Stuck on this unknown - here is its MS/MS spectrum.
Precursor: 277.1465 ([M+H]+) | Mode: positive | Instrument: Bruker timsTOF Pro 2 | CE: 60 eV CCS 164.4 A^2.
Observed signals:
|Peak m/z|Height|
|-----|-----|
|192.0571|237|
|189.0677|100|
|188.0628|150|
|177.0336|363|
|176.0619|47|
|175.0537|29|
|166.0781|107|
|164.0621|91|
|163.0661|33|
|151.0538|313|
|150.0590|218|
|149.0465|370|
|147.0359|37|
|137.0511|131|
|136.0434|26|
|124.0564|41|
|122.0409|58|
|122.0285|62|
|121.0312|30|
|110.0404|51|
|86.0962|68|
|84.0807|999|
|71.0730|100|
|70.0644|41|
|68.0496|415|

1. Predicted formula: C14H17FN4O
2. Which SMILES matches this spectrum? CN(C)C1(C(=O)Nc2nc3cc(F)ccc3n2C)CC1
